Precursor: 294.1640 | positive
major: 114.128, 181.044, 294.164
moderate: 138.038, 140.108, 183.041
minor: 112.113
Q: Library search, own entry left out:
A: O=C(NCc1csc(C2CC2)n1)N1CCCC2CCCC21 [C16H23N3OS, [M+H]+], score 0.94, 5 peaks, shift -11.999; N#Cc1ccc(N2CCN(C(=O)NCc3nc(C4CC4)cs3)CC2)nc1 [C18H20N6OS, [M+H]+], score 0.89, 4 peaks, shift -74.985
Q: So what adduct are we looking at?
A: [M+H]+
Q: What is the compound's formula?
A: C15H23N3OS
Q: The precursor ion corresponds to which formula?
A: C15H24N3OS+
Q: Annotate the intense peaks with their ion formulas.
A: 181.044 C8H9N2OS+, 138.038 C7H8NS+, 114.128 C7H16N+
Q: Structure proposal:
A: O=C(NCc1csc(C2CC2)n1)N1CCCCCCC1
Q: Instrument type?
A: Bruker timsTOF Pro 2
Q: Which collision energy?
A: 20 eV
Q: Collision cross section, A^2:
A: 170.4
